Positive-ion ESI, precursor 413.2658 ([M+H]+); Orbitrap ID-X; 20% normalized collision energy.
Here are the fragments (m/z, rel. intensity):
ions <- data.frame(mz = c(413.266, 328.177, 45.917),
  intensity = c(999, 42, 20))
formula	C22H32N6O2
precursor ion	C22H33N6O2+
fragments	328.177 C17H22N5O2+
neutral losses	C5H11N (piperidine) to 328.177
rdbe	10
smiles	Cc1cc(C)c2c(N3CCOCC3)nc(C(=O)NCCCN3CCCCC3)nc2n1
